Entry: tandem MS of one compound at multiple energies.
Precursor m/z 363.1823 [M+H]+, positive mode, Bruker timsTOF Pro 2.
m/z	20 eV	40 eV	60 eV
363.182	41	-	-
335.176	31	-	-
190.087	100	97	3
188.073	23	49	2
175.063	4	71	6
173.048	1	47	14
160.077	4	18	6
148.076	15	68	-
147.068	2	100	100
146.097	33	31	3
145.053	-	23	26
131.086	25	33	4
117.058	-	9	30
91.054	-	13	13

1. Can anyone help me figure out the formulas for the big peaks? 160.077 C10H10NO+, 148.076 C9H10NO+, 147.068 C7H7N4+, 146.097 C10H12N+, 145.053 C7H5N4+, 131.086 C10H11+, 117.058 C8H7N+, 91.054 C7H7+
2. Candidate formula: C21H22N4O2
3. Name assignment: 2-[1-(4-methoxyphenyl)-5-methyl-1H-1,2,3-triazole-4-carbonyl]-3-methyl-1,2,3,4-tetrahydroisoquinoline
4. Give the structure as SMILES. COc1ccc(-n2nnc(C(=O)N3Cc4ccccc4CC3C)c2C)cc1
